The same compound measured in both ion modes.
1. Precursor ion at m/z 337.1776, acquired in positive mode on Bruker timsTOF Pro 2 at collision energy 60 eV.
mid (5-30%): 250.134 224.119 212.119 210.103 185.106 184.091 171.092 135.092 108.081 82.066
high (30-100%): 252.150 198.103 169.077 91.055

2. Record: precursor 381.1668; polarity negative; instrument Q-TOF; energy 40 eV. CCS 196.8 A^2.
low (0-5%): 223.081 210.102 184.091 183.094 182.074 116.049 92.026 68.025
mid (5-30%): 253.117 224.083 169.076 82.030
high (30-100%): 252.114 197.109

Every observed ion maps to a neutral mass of 336.1703 from 337.1776 as [M+H]+; 336.1686 from 381.1668 as [M+HCOO]-.
Proposed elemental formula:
C18H20N6O
Key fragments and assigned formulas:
from the [M+HCOO]- precursor, 252.114 C15H14N3O-, 224.083 C13H10N3O-, 197.109 C13H13N2-, 169.076 C11H9N2-, 82.030 C4H4NO-
Elucidated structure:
OC1(Cn2ccnn2)CCN(c2ccnc(Cc3ccccc3)n2)C1
